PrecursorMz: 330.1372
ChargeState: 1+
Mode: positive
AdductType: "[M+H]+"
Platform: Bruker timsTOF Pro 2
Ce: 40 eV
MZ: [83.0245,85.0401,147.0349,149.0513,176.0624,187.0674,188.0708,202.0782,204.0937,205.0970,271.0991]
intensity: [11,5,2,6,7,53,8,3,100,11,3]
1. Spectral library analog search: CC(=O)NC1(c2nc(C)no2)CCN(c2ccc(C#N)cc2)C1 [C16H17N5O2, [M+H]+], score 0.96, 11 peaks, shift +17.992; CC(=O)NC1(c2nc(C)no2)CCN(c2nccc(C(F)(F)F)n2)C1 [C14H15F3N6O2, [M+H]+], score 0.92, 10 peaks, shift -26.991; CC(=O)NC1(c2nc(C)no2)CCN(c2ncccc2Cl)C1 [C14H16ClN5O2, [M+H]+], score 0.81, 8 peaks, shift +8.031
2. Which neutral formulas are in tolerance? C16H16FN5O2 (+3.4 ppm), C16H25ClNO2P (-3.7 ppm), C13H22F3NO3S (+8.1 ppm), C19H23NS2 (+8.3 ppm); 44 CHNOPSFCl formulas within 10 ppm
3. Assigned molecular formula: C16H16FN5O2
4. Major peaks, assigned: 204.0937 C11H11FN3+; 187.0674 C11H8FN2+; 83.0245 C3H3N2O+
5. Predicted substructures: amide; aniline nitrogen; nitrile; benzene ring; pyrrolidine; aryl fluoride
6. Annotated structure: N1(c2ccc(C#N)cc2F)CCC(NC(C)=O)(c2nc(C)no2)C1
7. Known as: N-[1-(4-cyano-2-fluorophenyl)-3-(3-methyl-1,2,4-oxadiazol-5-yl)pyrrolidin-3-yl]acetamide
